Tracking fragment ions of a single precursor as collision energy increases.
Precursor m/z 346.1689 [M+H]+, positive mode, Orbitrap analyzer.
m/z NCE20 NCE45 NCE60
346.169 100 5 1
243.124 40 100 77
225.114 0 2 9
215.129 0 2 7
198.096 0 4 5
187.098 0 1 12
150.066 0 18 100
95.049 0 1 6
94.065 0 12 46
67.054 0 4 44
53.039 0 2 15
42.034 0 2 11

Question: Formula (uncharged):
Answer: C17H23N5OS
Question: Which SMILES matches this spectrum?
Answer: Cn1c(N2CCCC(C(=O)N3CCSCC3)C2)nc2cccnc21
